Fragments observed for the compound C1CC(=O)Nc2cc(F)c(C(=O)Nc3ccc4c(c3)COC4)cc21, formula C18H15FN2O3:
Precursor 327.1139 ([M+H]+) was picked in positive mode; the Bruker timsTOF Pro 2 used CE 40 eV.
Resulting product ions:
132.045 | 181; 136.056 | 34; 150.036 | 27; 164.051 | 71; 192.047 | 1000; 277.098 | 42
Ion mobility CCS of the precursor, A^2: 180.7
